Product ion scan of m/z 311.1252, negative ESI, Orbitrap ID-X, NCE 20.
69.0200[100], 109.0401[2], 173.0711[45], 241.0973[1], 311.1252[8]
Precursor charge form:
[M-H]-
Mass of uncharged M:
312.1335
Possible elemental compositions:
C12H20ClF3N4 (-1.2 ppm), C15H16N6O2 (-3.2 ppm), C9H21ClN6O4 (+3.8 ppm), C13H25ClO6 (-4.8 ppm); 22 CHNOPSFCl formulas within 5 ppm
Elemental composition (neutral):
C15H16N6O2
Enter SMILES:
n1ncn(CCCC(=O)Nc2ccc3c(C)cc(=O)[nH]c3c2)n1
